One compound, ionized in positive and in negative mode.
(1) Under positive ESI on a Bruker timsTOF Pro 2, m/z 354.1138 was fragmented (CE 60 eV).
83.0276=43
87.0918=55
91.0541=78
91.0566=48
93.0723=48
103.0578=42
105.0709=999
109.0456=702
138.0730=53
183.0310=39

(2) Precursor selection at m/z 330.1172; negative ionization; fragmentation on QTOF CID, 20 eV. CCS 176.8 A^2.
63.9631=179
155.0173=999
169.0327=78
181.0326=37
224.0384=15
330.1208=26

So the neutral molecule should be 331.1246 from 354.1138 as [M+Na]+, 331.1245 from 330.1172 as [M-H]-.
formula: C18H21NO3S
fragments: from the [M-H]- precursor, 181.0326 C9H9O2S-; 169.0327 C8H9O2S-; 155.0173 C7H7O2S-; 63.9631 O2S-
smiles: Cc1ccccc1CC(=O)NCCS(=O)(=O)Cc1ccccc1
name: 2-(2-methylphenyl)-N-(2-phenylmethanesulfonylethyl)acetamide
